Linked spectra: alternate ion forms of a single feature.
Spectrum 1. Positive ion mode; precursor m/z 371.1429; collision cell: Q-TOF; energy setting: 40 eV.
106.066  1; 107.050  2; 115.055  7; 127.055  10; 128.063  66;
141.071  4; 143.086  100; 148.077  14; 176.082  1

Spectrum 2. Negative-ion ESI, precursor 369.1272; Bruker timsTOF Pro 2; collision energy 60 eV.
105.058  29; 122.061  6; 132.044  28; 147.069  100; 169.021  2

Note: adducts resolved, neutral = 370.1356 from 371.1429 as [M+H]+, 370.1345 from 369.1272 as [M-H]-.
1. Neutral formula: C20H22N2O3S
2. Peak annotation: from the [M+H]+ precursor, 148.077 C9H10NO+; 143.086 C11H11+; 128.063 C10H8+; 127.055 C10H7+; 115.055 C9H7+
3. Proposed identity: N-{5-[(1S,8S)-9-azatricyclo[6.2.2.0,2,7]dodeca-2,4,6-triene-9-sulfonyl]-2-methylphenyl}acetamide
4. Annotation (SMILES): c1cccc2c1C1CCC2N(S(=O)(=O)c2ccc(C)c(NC(C)=O)c2)C1
